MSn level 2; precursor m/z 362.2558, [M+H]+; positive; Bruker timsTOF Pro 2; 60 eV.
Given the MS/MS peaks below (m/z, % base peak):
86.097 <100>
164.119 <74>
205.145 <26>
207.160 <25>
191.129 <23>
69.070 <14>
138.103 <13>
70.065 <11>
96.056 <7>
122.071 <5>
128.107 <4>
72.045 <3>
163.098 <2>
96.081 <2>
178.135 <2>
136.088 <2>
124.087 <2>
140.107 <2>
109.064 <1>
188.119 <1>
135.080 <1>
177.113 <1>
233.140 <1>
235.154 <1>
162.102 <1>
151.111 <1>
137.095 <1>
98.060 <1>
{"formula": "C19H31N5O2", "smiles": "CCC(C)C(NC(C)=O)C(=O)N1CCn2c(C3CCCC3)nnc2C1C"}
